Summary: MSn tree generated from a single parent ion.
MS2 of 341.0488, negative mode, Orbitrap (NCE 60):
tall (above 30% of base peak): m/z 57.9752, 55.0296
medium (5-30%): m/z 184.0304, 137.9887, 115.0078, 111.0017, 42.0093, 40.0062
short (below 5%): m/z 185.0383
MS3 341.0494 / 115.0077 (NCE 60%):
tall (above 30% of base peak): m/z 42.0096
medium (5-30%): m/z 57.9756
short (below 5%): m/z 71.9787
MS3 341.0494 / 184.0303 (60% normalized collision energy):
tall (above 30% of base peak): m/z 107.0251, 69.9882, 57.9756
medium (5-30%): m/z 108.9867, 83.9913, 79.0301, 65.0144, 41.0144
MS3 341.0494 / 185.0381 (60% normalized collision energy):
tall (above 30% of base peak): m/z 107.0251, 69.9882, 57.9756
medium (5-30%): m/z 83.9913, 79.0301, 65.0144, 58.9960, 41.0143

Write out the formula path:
C11H13N6O3S2-, minus C9H10N2O3S gives C2H3N4S-
C11H13N6O3S2-, minus C4H4N4OS gives C7H9N2O2S-
1. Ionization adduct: [M-H]-
2. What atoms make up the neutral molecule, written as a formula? C11H14N6O3S2
3. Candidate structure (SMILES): O=C(CSc1nnnn1C)Nc1nc(C)c(C(=O)OCC)s1
4. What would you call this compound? Ethyl 4-methyl-2-[[2-(1-methyltetrazol-5-yl)sulfanylacetyl]amino]-1,3-thiazole-5-carboxylate
